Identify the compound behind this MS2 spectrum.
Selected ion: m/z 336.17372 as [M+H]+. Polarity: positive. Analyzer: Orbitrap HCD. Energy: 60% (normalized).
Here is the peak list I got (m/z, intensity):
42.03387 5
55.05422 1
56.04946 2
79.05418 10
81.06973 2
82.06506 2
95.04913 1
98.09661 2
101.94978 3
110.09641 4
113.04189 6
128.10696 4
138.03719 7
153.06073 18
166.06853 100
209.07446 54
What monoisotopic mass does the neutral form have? 335.1667. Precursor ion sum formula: C17H26N3O2S+. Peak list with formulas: 209.07446 C10H13N2OS+, 166.06853 C9H12NS+, 153.06073 C8H11NS+, 138.03719 C7H8NS+, 128.10696 C7H14NO+, 110.09641 C7H12N+, 79.05418 C6H7+, 42.03387 C2H4N+. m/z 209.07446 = C10H13N2OS+. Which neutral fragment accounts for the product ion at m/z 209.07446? C7H13NO. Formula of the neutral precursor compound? C17H25N3O2S. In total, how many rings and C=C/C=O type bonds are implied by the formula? 7. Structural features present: urea, piperidine, thiazole. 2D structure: O=C(NCCc1nc2c(s1)CCCC2)N1CCC2(CCO2)CC1.
